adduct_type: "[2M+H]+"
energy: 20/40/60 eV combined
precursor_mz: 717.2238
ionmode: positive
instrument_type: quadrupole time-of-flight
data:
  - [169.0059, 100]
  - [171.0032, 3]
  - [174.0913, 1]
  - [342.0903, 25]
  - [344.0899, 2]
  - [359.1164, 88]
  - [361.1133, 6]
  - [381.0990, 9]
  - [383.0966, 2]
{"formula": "C19H19ClN2O3", "smiles": "COc1cc(Cl)ccc1C(=O)N(Cc1cccc(C(N)=O)c1)C1CC1"}
